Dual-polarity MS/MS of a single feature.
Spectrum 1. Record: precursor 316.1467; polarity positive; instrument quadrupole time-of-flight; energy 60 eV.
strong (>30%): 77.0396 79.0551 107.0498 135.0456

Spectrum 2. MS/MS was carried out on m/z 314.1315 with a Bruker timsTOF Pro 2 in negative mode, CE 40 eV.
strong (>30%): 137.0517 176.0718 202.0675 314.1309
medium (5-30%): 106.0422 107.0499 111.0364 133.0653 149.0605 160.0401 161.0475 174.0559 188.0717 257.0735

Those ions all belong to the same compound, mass 315.1394 from 316.1467 as [M+H]+; 315.1388 from 314.1315 as [M-H]-.
Neutral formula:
C17H18FN3O2
Give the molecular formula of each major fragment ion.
from the [M-H]- precursor, 176.0718 C10H10NO2-, 174.0559 C10H8NO2-, 137.0517 C7H6FN2-, 111.0364 C5H4FN2-, 107.0499 C7H7O-
Give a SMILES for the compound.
Cc1ccc(C(=O)N2CCN(c3ccc(F)cn3)CC2)cc1O
